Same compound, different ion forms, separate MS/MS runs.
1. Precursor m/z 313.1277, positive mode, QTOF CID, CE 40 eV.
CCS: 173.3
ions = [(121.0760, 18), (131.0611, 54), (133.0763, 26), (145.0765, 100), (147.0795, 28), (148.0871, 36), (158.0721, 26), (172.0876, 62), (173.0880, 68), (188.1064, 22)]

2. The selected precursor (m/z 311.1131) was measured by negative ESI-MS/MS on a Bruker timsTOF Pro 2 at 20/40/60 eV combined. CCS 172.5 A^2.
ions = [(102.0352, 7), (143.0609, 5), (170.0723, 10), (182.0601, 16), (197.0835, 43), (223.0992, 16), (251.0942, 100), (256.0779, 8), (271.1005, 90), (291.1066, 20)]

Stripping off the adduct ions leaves 312.1204 from 313.1277 as [M+H]+; 312.1204 from 311.1131 as [M-H]-.
Question: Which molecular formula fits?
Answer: C14H15F3N4O
Question: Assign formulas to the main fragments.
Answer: from the [M+H]+ precursor, 145.0765 C9H9N2+, 133.0763 C8H9N2+, 121.0760 C7H9N2+
Question: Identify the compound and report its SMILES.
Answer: Cn1cc(Nc2cccc(NC(=O)CCC(F)(F)F)c2)cn1
Question: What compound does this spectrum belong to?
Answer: 4,4,4-trifluoro-N-{3-[(1-methyl-1H-pyrazol-4-yl)amino]phenyl}butanamide
